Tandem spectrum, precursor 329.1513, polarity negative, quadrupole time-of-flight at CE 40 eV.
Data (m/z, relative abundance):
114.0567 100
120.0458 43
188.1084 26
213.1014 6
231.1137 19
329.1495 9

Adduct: [M-H]-
Formula: C18H22N2O4
Smiles: O=C(NCC1(C(=O)O)CC1)C1CCN(C(=O)c2ccccc2)CC1
Name: 1-{[(1-benzoylpiperidin-4-yl)formamido]methyl}cyclopropane-1-carboxylic acid
